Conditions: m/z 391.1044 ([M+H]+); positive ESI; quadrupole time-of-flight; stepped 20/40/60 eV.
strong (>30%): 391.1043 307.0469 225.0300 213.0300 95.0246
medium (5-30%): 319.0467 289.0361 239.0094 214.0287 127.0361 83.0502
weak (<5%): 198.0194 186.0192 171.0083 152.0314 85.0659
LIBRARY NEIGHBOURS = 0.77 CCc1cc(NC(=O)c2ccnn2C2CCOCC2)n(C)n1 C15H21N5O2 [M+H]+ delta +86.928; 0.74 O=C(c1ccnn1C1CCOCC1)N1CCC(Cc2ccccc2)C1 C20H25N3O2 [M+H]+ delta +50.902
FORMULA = C18H16F2N4O2S
PRECURSOR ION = C18H17F2N4O2S+
GROUPS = amide, benzene ring, pyrazole, thiazole, aryl fluoride
SMILES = O=C(Nc1nc(-c2c(F)cccc2F)cs1)c1ccn(C2CCOCC2)n1
